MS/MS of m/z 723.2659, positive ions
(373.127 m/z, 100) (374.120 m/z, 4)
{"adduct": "[2M+Na]+", "formula": "C19H18N4O3", "fragments": "373.127 C19H18N4NaO3+", "instrument": "Bruker timsTOF Pro 2", "collision_energy": "40 eV", "ccs": "250.6"}
